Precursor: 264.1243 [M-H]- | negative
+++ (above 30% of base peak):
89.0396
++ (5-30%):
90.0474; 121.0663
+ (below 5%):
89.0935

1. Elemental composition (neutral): C14H19NO4
2. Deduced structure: C(OC)c1ccc(C(=O)N(CC)CCC(=O)O)cc1
3. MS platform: Bruker timsTOF Pro 2
4. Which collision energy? 60 eV
5. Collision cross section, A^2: 171.1
